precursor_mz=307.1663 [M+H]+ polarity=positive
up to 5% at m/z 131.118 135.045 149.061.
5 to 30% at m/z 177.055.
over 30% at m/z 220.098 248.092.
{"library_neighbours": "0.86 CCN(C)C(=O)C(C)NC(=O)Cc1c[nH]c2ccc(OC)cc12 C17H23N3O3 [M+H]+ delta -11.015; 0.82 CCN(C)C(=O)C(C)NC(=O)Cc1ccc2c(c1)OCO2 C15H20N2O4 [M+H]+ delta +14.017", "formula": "C16H22N2O4", "groups": "amide, benzene ring", "smiles": "C(C)N(C)C(=O)C(C)NC(=O)CCc1cccc2c1OCO2", "instrument": "Bruker timsTOF Pro 2", "collision_energy": "20 eV", "ccs": "263.2"}
